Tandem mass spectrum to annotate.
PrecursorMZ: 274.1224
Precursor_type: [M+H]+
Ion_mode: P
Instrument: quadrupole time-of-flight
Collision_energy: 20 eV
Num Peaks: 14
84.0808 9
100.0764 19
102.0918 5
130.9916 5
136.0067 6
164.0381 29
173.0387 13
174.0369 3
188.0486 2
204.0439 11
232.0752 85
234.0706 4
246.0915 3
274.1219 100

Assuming [M+H]+, what neutral mass results? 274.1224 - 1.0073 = 273.1151 Da.
25 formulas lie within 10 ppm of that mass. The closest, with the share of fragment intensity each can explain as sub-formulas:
C11H19N3O3S +1.5 ppm, 97%
C9H21FNO5P +3.6 ppm, 78%
C12H12FN7 +4.8 ppm, 78%
Since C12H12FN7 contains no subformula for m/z 100.0764, and C11H19N3O3S yields C5H10NO+, the latter is preferred.
Since C11H19N3O3S explains more fragment intensity than any rival, it was chosen (+1.5 ppm, RDBE 4).
Fragment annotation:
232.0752 C8H14N3O3S+, loss of propene (C3H6)
204.0439 C6H10N3O3S+, loss of C5H10
173.0387 C6H9N2O2S+, loss of C5H11NO
164.0381 C5H10NO3S+, loss of C6H10N2
100.0764 C5H10NO+, loss of C6H10N2O2S
Give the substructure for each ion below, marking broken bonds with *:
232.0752 *n1cc(S(=O)(=O)N2CCCOCC2)cn1
173.0387 *S(=O)(=O)c1cnn(C(C)C)c1
164.0381 *S(=O)(=O)N1CCCOCC1
100.0764 *N1CCCOCC1
Note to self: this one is C1CN(S(=O)(=O)c2cnn(C(C)C)c2)CCCO1, C11H19N3O3S.
